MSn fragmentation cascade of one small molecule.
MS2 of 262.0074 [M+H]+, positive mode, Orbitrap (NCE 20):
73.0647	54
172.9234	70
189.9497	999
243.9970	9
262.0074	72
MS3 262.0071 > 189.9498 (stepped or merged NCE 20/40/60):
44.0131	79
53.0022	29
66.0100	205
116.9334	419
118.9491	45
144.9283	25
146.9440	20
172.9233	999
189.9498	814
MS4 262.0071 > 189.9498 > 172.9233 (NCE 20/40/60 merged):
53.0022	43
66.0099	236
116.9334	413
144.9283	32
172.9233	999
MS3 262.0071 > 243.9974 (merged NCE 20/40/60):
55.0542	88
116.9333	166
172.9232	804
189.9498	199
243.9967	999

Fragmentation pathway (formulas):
C9H13BrNO3+ -(C4H8O)-> C5H5BrNO2+ -(H3N)-> C5H2BrO2+
C9H13BrNO3+ -(H2O)-> C9H11BrNO2+
Formula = C9H12BrNO3
Smiles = CC(C)(CO)NC(=O)c1ccc(Br)o1
